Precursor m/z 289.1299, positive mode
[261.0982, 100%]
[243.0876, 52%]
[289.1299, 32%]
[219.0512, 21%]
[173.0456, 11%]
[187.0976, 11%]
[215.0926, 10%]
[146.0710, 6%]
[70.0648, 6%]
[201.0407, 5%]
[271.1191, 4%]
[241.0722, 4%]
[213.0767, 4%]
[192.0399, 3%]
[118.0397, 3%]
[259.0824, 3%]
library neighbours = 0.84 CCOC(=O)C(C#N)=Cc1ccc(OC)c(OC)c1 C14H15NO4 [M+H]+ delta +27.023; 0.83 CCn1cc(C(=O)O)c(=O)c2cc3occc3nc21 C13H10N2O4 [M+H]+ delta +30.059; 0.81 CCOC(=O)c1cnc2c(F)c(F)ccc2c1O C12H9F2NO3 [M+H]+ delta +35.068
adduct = [M+H]+
neutral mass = 288.1222
candidate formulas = C14H16N4O3 (+1.3 ppm), C8H22Cl2N6O (-2.1 ppm), C8H17N8O2P (+4.9 ppm); 15 CHNOPSFCl formulas within 5 ppm
formula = C14H16N4O3
class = Organoheterocyclic compounds / Pyridopyrimidines
smiles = CCn1cc(C(=O)O)c(=O)c2cnc(N3CCCC3)nc21
name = piromidic acid
instrument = Orbitrap ID-X
collision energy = NCE 60
